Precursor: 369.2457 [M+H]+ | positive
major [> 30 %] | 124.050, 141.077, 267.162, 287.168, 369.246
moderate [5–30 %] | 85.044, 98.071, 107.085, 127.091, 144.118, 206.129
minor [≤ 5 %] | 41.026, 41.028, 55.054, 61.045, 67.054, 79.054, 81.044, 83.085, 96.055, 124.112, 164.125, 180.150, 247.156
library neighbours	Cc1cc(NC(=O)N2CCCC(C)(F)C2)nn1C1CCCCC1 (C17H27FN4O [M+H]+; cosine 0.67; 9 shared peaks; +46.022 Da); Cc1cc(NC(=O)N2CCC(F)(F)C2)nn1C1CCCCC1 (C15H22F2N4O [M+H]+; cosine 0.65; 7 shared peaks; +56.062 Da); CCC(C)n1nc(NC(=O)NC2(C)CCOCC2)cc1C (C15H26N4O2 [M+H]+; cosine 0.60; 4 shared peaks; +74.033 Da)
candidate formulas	C21H36O3S (-0.3 ppm), C19H30F2N4O (-0.9 ppm), C15H37N4O2PS (+2.6 ppm); 15 CHNOPSFCl formulas within 5 ppm
formula	C19H30F2N4O
fragments	287.168 C13H21F2N4O+; 267.162 C13H20FN4O+; 124.050 C5H6N3O+
rdbe	6
groups	urea; pyrazole
smiles	Cc1cn(C2CCCCC2)nc1NC(=O)NC(C)C1CCC(F)(F)CC1
instrument	Orbitrap ID-X
collision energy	NCE 20/30/60 merged
